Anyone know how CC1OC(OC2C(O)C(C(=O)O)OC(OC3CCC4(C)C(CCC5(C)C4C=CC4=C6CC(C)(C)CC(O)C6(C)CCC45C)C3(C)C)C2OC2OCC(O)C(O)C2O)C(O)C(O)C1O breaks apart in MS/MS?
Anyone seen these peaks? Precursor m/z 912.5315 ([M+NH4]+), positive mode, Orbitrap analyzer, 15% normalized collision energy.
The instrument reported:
	111.0437 (4%)
	129.0544 (4%)
	147.0648 (5%)
	164.0918 (4%)
	225.0759 (4%)
	243.0868 (4%)
	279.1075 (19%)
	305.0870 (5%)
	309.0819 (3%)
	323.0980 (6%)
	405.3522 (50%)
	423.3628 (100%)
